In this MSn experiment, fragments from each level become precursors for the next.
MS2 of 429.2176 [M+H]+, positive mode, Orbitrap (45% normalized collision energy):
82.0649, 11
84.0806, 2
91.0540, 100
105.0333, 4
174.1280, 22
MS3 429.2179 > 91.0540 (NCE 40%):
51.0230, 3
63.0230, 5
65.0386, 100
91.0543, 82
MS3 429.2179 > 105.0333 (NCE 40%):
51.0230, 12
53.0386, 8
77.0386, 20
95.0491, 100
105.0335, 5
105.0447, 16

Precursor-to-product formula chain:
C27H29N2O3+ -(C20H22N2O3)-> C7H7+
C27H29N2O3+ -(C20H24N2O2)-> C7H5O+
1. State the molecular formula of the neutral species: C27H28N2O3
2. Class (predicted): Benzenoids > Benzene and substituted derivatives > Benzophenones
3. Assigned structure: O=C(COc1ccc(C(=O)c2ccccc2)cc1)NC1CCN(Cc2ccccc2)CC1
4. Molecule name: AdipoRon
